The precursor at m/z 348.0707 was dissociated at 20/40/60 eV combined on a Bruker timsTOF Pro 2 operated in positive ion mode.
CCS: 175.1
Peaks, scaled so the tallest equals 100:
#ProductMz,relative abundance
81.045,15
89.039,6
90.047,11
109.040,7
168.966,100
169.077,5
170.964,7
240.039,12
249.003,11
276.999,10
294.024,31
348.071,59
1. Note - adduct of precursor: [M+H]+
2. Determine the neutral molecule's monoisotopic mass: 347.0633
3. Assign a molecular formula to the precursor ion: C16H19BrN3O+
4. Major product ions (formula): 294.024 C12H13BrN3O+; 276.999 C12H10BrN2O+; 240.039 C11H15BrN+; 168.966 C7H6Br+; 109.040 C5H5N2O+; 90.047 C7H6+; 89.039 C7H5+; 81.045 C4H5N2+
5. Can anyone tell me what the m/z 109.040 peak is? C5H5N2O+
6. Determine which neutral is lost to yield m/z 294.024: C4H6
7. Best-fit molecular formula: C16H18BrN3O
8. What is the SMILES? C(c1cccc(Br)c1)N(CC1CC1)C(=O)Cc1ccn[nH]1
